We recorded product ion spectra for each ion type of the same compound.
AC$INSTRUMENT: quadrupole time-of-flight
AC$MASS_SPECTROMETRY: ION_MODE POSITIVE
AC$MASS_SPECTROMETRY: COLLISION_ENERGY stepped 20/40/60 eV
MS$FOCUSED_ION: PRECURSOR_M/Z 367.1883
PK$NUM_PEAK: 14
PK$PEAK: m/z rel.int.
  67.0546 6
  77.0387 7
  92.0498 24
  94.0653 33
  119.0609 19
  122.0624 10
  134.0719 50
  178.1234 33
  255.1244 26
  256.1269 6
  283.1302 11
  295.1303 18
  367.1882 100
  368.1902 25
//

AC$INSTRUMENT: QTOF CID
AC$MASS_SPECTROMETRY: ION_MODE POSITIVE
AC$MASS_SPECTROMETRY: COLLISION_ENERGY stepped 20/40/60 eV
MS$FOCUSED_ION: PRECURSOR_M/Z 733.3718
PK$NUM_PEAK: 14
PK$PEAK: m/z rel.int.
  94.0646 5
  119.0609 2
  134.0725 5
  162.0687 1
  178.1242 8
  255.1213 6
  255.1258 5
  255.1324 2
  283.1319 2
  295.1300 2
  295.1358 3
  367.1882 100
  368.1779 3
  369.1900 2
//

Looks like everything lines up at 366.1810 from 367.1883 as [M+H]+, 366.1823 from 733.3718 as [2M+H]+ neutral.
- What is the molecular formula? C19H22N6O2
- Assign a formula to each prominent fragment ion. from the [M+H]+ precursor, 295.1303 C15H15N6O+; 134.0719 C7H8N3+; 119.0609 C7H7N2+; 94.0653 C6H8N+; 92.0498 C6H6N+
- Title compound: 6-[3-(4-methylpyridin-2-yl)-1,2,4-oxadiazol-5-yl]-1-(oxan-4-yl)-4,5,6,7-tetrahydro-1H-1,2,3-benzotriazole
- Tentative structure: Cc1ccnc(-c2noc(C3CCc4nnn(C5CCOCC5)c4C3)n2)c1
